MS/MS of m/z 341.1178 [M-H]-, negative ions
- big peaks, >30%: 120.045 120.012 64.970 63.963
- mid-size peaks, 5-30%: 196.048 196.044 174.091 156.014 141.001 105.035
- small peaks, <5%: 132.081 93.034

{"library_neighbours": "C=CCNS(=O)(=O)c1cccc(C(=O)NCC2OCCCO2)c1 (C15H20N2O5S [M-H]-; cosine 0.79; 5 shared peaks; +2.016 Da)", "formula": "C15H22N2O5S", "rdbe": "6", "smiles": "C(C=C)NS(=O)(=O)c1cccc(C(=O)NCC(C)(CO)CO)c1", "name": "N-[3-hydroxy-2-(hydroxymethyl)-2-methylpropyl]-3-[(prop-2-en-1-yl)sulfamoyl]benzamide", "instrument": "Bruker timsTOF Pro 2", "collision_energy": "60 eV", "ccs": "178.4"}
